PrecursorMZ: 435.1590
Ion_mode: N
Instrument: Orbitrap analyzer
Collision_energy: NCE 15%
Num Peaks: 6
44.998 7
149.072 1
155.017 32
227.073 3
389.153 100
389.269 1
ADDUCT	[M+HCOO]-
CANDIDATE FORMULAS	C12H22N8O7 (-0.9 ppm), C21H19FN6O (+0.9 ppm), C20H29ClF2OS (+3.1 ppm), C16H19F5N6 (+4.3 ppm), C20H23FN2O5 (+4.3 ppm); 62 CHNOPSFCl formulas within 5 ppm
FORMULA	C21H19FN6O
SMILES	O=C(CCNc1c(-c2ccc(F)cc2)nc2cnccn12)NCc1ccccn1
NAME	3-{[2-(4-FLUOROPHENYL)IMIDAZO[1,2-A]PYRAZIN-3-YL]AMINO}-N-[(PYRIDIN-2-YL)METHYL]PROPANAMIDE
